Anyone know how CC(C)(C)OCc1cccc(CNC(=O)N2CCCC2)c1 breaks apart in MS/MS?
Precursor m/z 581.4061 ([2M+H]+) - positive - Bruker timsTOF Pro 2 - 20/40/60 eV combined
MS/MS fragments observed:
70.0653:42[C4H8N+] 98.0602:11[C5H8NO+] 105.0706:2[C8H9+] 217.1340:76[C13H17N2O+] 235.1447:100[C13H19N2O2+] 291.2069:64[C17H27N2O2+]
Ion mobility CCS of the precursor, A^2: 240.1
